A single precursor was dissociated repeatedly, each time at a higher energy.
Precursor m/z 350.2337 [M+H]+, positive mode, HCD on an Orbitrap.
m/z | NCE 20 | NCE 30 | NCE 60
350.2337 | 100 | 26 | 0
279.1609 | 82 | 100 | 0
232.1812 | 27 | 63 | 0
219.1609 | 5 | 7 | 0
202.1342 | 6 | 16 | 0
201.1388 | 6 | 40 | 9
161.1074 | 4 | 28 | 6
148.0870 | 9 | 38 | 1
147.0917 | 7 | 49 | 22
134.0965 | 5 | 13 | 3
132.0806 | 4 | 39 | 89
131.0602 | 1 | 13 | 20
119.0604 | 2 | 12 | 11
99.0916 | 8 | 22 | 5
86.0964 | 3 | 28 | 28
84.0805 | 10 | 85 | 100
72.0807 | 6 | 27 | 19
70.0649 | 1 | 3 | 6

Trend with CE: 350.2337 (C21H28N5+) dominant early, 84.0805 (C5H10N+) dominant late.
1. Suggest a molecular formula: C21H27N5
2. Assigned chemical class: Organoheterocyclic compounds > Quinolines and derivatives > Aminoquinolines and derivatives
3. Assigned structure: NCCCCN(Cc1nc2ccccc2[nH]1)C1CCCc2cccnc21
